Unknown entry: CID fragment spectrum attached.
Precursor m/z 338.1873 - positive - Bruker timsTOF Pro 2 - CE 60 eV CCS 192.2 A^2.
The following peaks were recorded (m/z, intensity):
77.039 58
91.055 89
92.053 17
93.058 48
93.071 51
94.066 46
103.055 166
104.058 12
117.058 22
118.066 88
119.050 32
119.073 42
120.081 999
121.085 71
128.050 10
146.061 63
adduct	[M+H]+
formula	C20H23N3O2
smiles	CCC(=O)Nc1ccc(C(C)NC(=O)N2Cc3ccccc3C2)cc1
